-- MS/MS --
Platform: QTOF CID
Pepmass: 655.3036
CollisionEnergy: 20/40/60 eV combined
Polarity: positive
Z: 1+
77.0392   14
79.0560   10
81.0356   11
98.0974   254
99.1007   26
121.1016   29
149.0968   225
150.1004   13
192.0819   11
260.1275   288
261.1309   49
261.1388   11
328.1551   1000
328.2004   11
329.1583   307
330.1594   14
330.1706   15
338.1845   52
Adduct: [2M+H]+
Neutral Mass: 327.1471
Fragments: 328.1551 C19H22NO4+; 260.1275 C15H18NO3+; 149.0968 C10H13O+; 98.0974 C6H12N+
Formula: C19H21NO4
Smiles: CC1CCN(C(=O)Cc2ccc(C(=O)O)cc2)C(c2ccco2)C1
